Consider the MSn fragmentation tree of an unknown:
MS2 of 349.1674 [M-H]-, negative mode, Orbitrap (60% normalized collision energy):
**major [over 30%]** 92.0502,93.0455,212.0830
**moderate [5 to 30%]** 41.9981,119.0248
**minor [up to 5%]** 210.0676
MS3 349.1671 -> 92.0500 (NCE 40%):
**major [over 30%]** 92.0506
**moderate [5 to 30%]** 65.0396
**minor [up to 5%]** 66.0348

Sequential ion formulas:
C20H21N4O2- -(C14H15N3O2)-> C6H6N-
formula: C20H22N4O2
smiles: O=C(Nc1cccnc1)c1ccc(NC(=O)C2CC23CCNCC3)cc1
